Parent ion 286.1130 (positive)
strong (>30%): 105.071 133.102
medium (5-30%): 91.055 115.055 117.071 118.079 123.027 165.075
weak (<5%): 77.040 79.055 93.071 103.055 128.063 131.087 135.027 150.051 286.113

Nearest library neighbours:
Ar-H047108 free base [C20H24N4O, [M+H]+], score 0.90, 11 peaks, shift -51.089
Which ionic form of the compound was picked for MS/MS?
[M+H]+
Neutral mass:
285.1048
Formulas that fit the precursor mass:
C12H22Cl2FNO (-1.8 ppm), C14H15N5S (+3.2 ppm), C12H17FN3O2P (+5.2 ppm), C10H21ClFN3OS (-7.2 ppm); 27 CHNOPSFCl formulas within 10 ppm
Which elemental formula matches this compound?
C14H15N5S
What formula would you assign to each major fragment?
133.102 C10H13+, 117.071 C9H9+, 105.071 C8H9+
Please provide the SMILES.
CC(C)c1ccc(CSc2ccc3nnnn3n2)cc1
Instrument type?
Bruker timsTOF Pro 2
CE:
stepped 20/40/60 eV
Collision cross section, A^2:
174.4
